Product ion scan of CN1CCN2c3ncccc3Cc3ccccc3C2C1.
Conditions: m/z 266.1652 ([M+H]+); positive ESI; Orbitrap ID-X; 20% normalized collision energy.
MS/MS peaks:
72.080 | 40 (C4H10N+) / 195.091 | 29 (C13H11N2+) / 209.107 | 5 (C14H13N2+) / 266.165 | 100 (C17H20N3+)
